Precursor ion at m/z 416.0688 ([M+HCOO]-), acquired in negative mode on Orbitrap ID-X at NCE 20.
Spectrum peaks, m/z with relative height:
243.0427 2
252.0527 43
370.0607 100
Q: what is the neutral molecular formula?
C15H18ClN3O4S
Structure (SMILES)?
O=C(CN1CCN(c2cccc(Cl)c2)C1=O)NC1CCS(=O)(=O)C1
